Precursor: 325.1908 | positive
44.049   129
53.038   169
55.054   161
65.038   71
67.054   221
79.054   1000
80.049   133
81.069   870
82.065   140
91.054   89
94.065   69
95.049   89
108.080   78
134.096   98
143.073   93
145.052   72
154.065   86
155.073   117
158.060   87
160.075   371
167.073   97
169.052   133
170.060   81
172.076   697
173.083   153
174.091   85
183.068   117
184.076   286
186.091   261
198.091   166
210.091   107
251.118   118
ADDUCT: [M+H]+
NEUTRAL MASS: 324.1838
CANDIDATE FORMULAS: C10H22F2N8O2 (+0.4 ppm), C20H24N2O2 (-0.8 ppm), C12H26ClFN6O (-1.7 ppm), C15H25ClN6 (+1.9 ppm), C15H27F3N2S (-3.6 ppm); 13 CHNOPSFCl formulas within 5 ppm
FORMULA: C20H24N2O2
FRAGMENTS: 186.091 C12H12NO+; 184.076 C12H10NO+; 172.076 C11H10NO+; 160.075 C10H10NO+; 81.069 C6H9+; 79.054 C6H7+; 67.054 C5H7+; 53.038 C4H5+
CLASS: Alkaloids and derivatives / Cinchona alkaloids
SMILES: C=CC1CN2CCC1CC2C(O)c1ccnc2ccc(OC)cc12
INSTRUMENT: Orbitrap ID-X
COLLISION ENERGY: 60% (normalized)
